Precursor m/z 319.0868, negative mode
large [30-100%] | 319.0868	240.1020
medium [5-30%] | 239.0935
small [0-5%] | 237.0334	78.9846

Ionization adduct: [M-H]-. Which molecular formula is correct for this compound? C14H16N4O3S. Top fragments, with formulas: 240.1020 C13H12N4O-; 239.0935 C13H11N4O-. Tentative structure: Cn1nccc1C(=O)Nc1cccc2c1CCN2S(C)(=O)=O. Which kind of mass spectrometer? Bruker timsTOF Pro 2. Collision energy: 20 eV. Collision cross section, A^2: 184.3.
